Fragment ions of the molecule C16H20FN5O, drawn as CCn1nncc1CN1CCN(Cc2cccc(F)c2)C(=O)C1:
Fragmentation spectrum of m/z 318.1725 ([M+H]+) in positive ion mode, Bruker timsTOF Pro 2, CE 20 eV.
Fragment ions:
98.072 4
109.045 4
180.083 2
193.114 27
221.109 62
290.167 10
318.174 100
